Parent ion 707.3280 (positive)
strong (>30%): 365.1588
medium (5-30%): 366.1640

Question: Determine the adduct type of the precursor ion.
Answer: [2M+Na]+
Question: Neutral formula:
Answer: C18H22N4O3
Question: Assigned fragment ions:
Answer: 365.1588 C18H22N4NaO3+
Question: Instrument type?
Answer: Bruker timsTOF Pro 2
Question: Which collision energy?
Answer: 20 eV
Question: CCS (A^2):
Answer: 271.3
